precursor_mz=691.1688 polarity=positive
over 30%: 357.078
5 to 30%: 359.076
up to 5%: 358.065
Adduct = [2M+Na]+
Formula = C18H14N4OS
Instrument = Bruker timsTOF Pro 2
Collision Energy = 20 eV
Ccs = 259.8
